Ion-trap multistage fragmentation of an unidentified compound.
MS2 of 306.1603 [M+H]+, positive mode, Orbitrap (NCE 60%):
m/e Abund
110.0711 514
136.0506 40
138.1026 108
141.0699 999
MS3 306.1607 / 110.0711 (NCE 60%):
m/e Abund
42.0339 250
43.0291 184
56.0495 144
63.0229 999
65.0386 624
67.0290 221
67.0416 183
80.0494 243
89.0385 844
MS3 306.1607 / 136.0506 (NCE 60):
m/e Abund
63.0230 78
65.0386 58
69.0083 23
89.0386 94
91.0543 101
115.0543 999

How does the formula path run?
C19H20N3O+, minus C14H12O gives C5H8N3+
C19H20N3O+, minus C13H14 gives C6H6N3O+
1. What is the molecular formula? C19H19N3O
2. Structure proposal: O=C(Cc1ccc2ccccc2c1)Nc1cc(C2CCC2)[nH]n1
3. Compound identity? CDK5 inhibitor 20-223
